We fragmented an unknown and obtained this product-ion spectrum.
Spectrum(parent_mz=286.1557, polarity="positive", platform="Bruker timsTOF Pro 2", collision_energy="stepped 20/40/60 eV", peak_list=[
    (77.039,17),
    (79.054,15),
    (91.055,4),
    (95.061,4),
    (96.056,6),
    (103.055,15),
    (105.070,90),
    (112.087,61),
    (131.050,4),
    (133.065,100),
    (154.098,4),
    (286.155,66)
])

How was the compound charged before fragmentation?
[M+H]+
Top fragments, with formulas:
133.065 C9H9O+; 112.087 C5H10N3+; 105.070 C8H9+; 79.054 C6H7+; 77.039 C6H5+
Precursor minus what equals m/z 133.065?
C7H11N3O
What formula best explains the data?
C16H19N3O2
Substructure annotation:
amide, benzene ring, pyrazole
Inferred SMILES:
CCn1cc(NC(=O)CC2CCOc3ccccc32)cn1
State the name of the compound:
2-(3,4-dihydro-2H-1-benzopyran-4-yl)-N-(1-ethyl-1H-pyrazol-4-yl)acetamide
